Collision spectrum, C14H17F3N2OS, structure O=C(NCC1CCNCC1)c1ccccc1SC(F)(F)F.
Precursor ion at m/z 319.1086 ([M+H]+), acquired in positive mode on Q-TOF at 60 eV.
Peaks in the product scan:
peakList = {75.0234: (5, "C6H3+"), 83.0295: 4, 95.0296: 34, 98.0970: (32, "C6H12N+"), 108.0033: 34, 123.0245: 3, 127.0019: 21, 133.0264: 2, 135.9984: 100, 137.9941: 5, 145.0266: 12, 154.9967: 41, 156.9923: (13, "C7H3F2S+"), 176.9986: (13, "C7H4F3S+"), 184.9871: (2, "C8H3F2OS+"), 204.9935: (20, "C8H4F3OS+")}
Ion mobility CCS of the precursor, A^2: 165.7
